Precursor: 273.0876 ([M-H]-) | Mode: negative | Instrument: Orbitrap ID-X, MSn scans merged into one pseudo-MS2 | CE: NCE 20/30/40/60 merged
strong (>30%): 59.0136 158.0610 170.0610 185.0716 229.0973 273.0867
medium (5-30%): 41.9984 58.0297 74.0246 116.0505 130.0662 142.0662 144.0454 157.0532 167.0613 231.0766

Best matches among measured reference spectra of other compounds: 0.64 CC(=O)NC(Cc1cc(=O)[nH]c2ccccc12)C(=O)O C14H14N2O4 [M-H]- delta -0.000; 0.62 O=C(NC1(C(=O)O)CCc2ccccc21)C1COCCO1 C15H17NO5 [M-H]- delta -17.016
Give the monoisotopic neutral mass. 274.0954
Candidate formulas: C9H15ClN6O2 (+1.4 ppm), C14H14N2O4 (-1.8 ppm), C8H15N6O3P (+2.0 ppm); 12 CHNOPSFCl formulas within 5 ppm
What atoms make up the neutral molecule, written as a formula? C14H14N2O4
Calculate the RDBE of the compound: 9
Suggested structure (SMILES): c1(CC(NC(C)=O)C(=O)O)c[nH]c2ccccc(=O)c12
